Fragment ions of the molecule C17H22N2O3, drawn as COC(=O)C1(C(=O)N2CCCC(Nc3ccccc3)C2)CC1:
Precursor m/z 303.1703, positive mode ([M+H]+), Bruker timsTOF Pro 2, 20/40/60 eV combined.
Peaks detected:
strong (>30%): 210.113 127.040 303.171
medium (5-30%): 95.014 178.087 156.066 84.082 110.061
weak (<5%): 97.029 99.045 271.145
